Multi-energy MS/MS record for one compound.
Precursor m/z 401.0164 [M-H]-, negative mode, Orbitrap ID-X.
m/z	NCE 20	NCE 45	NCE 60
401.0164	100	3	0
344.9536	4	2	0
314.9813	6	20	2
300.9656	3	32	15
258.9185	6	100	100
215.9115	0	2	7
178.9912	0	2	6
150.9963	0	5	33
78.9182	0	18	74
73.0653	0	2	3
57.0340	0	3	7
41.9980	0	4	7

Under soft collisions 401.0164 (C15H18BrN2O4S-) leads; under hard collisions 258.9185 (C7H4BrN2O2S-) leads.
Question: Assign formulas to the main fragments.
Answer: 300.9656 C10H10BrN2O2S-; 258.9185 C7H4BrN2O2S-; 150.9963 C6H3N2OS-; 78.9182 Br-
Question: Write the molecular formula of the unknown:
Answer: C15H19BrN2O4S
Question: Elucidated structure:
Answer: Cc1c(Br)sc2[nH]c(=O)n(C(C)(C)C(=O)OC(C)(C)C)c(=O)c12
